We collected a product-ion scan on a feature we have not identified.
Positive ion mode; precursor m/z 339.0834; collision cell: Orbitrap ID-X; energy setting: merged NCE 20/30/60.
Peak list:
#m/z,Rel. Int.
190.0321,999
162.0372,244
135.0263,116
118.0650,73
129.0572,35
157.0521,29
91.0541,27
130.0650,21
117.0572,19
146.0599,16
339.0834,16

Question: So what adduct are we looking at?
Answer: [M+H]+
Question: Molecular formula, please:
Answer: C15H18N2O3S2
Question: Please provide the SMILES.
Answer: Cc1ccc(-c2c[nH]cc2C(=O)N2CCC(S(C)(=O)=O)C2)s1
